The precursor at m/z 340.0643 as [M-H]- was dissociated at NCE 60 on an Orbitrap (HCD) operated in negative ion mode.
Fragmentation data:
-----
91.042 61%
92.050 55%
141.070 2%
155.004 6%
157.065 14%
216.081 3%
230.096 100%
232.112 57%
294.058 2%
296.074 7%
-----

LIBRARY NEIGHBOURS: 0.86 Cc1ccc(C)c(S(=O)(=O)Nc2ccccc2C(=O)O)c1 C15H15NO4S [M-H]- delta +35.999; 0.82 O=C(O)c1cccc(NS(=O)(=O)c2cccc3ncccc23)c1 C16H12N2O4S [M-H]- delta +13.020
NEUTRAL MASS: 341.0722
FORMULA: C18H15NO4S
FRAGMENTS: 296.074 C17H14NO2S-; 155.004 C6H5NO2S-; 92.050 C6H6N-; 91.042 C6H5N-
SMILES: O=S(=O)(Nc1ccccc1C(=O)O)c1ccc(C)c2ccccc12
